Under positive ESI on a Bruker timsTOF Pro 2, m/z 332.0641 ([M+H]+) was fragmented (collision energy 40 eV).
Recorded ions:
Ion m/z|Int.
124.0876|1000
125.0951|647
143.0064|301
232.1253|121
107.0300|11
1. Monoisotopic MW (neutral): 331.0558
2. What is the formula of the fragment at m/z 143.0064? C7H5ClF+
3. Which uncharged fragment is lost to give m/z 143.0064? C6H11N3O2S
4. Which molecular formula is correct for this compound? C13H15ClFN3O2S
5. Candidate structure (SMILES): CCc1nnc(CS(=O)(=O)Cc2ccc(F)cc2Cl)n1C
